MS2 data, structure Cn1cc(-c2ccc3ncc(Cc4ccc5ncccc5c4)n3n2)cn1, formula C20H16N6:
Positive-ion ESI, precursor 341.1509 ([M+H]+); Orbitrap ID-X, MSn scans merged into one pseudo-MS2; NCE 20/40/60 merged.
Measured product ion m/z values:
above 30% of base peak: 115.0542, 142.0651 [C10H8N+], 341.1509 [C20H17N6+]
5-30%: 63.0229, 65.0385, 89.0385, 134.0600, 141.0573 [C10H7N+], 144.0556, 171.0666, 185.0823, 212.0933 [C11H10N5+]
below 5%: 105.0446, 113.0385 [C9H5+], 116.0494, 117.0446 [C7H5N2+], 140.0495 [C10H6N+], 143.0729 [C10H9N+], 166.0653, 211.0855 [C11H9N5+]
